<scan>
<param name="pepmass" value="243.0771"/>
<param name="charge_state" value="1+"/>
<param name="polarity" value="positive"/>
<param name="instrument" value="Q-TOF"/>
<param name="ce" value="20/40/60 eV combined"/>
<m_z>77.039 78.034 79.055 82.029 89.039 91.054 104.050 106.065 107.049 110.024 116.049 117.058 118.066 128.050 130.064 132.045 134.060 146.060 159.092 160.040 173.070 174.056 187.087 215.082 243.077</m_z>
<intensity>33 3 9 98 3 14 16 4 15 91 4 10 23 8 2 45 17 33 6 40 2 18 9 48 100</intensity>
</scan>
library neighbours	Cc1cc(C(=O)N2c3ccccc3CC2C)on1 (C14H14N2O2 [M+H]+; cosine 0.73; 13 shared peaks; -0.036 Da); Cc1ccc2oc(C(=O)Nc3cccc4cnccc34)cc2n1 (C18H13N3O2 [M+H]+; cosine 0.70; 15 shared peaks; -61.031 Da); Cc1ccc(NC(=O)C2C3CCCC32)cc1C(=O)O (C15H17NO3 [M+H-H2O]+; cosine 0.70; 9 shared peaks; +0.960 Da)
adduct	[M+H-H2O]+
formula	C13H12N2O4
fragments	215.082 C12H11N2O2+; 110.024 C5H4NO2+; 82.029 C4H4NO+
diagnostic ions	77.039 = phenyl
groups	carboxylic acid; amide; benzene ring
smiles	Cc1cc(C(=O)Nc2ccc(C)c(C(=O)O)c2)on1
